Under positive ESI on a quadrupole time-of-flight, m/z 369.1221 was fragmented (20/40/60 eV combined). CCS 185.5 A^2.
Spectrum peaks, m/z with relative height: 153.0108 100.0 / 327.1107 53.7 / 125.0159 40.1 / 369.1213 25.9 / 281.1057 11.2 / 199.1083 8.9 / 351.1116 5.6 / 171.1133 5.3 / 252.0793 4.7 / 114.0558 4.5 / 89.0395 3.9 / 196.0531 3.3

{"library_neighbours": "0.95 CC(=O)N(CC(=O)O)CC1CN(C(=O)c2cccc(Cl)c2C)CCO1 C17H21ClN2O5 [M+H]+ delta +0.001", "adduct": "[M+H]+", "formula": "C17H21ClN2O5", "fragments": "351.1116 C17H20ClN2O4+; 327.1107 C15H20ClN2O4+; 281.1057 C14H18ClN2O2+; 252.0793 C13H15ClNO2+; 199.1083 C9H15N2O3+; 171.1133 C8H15N2O2+; 153.0108 C8H6ClO+; 125.0159 C7H6Cl+", "groups": "carboxylic acid, amide, benzene ring, morpholine, aryl chloride", "smiles": "CC(=O)N(CC(=O)O)CC1CN(C(=O)c2ccc(Cl)c(C)c2)CCO1", "name": "2-(N-{[4-(4-chloro-3-methylbenzoyl)morpholin-2-yl]methyl}acetamido)acetic acid"}
